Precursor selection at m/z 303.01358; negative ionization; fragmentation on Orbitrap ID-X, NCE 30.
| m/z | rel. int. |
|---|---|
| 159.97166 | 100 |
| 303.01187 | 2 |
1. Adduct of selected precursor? [M-H]-
2. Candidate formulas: C12H14Cl2N2OS (+1.5 ppm), C15H7ClF2N2O (-2.1 ppm), C16H5FN4S (-3.4 ppm); 37 CHNOPSFCl formulas within 5 ppm
3. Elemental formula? C12H14Cl2N2OS
4. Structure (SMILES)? S=C(NCC1CCCO1)Nc1ccc(Cl)c(Cl)c1
